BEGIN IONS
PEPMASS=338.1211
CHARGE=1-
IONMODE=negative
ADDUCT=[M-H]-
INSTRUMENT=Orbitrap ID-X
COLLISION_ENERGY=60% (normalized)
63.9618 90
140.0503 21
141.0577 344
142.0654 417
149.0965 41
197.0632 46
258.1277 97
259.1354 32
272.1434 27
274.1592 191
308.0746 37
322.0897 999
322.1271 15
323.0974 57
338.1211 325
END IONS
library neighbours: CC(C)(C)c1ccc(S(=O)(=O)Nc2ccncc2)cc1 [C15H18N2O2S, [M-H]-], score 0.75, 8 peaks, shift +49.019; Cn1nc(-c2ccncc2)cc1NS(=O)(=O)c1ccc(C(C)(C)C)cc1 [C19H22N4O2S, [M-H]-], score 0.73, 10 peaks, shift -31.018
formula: C20H21NO2S
groups: aniline nitrogen; sulfonamide; benzene ring
smiles: CC(C)(C)c1ccc(S(=O)(=O)Nc2ccc3ccccc3c2)cc1
